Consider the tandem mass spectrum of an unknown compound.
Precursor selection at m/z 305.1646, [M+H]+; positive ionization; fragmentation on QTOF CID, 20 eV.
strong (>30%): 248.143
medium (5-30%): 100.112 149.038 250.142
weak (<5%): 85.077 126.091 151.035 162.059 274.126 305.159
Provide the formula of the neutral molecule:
C12H24N4O3S
Substructure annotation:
sulfonamide, urea, piperazine
Identify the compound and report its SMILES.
O=C(NC)N1CCN(S(=O)(=O)N2CCCCCC2)CC1
